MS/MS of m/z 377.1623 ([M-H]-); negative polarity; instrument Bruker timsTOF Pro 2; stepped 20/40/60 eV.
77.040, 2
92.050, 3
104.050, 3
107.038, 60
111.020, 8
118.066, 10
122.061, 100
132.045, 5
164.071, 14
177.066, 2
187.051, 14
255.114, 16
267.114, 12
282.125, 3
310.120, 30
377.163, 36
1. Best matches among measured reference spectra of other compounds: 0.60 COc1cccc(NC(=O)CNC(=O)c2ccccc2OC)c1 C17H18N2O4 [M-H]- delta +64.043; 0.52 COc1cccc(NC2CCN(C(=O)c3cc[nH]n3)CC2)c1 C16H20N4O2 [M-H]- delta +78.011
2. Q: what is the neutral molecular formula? C21H22N4O3
3. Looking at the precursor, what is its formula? C21H21N4O3-
4. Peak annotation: 267.114 C16H15N2O2-, 255.114 C15H15N2O2-, 164.071 C9H10NO2-, 132.045 C8H6NO-, 122.061 C7H8NO-, 118.066 C8H8N-
5. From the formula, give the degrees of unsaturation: 13
6. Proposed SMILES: COc1cccc(NC(=O)CN(Cc2nc(C3CC3)no2)c2ccccc2)c1
